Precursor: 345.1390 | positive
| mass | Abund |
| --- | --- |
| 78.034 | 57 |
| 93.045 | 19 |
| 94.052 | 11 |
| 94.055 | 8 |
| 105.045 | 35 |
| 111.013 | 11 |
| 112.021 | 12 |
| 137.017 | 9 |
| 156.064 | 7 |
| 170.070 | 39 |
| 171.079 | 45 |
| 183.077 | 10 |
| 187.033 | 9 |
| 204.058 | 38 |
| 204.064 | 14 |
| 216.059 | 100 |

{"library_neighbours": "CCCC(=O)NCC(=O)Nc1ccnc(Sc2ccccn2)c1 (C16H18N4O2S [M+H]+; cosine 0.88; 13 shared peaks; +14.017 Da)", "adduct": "[M+H]+", "formula": "C17H20N4O2S", "smiles": "CCC(C)C(=O)NCC(=O)Nc1ccnc(Sc2ccccn2)c1", "instrument": "Bruker timsTOF Pro 2", "collision_energy": "60 eV", "ccs": "187.3"}
